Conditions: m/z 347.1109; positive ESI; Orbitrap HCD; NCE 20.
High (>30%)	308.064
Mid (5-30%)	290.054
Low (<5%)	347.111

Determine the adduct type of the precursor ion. [M+H]+. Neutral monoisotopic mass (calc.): 346.1041. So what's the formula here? C17H13F3N4O. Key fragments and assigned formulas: 290.054 C14H7F3N3O+. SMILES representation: C=CCNC(=O)c1cnn2c(C(F)(F)F)cc(-c3ccccc3)nc12.
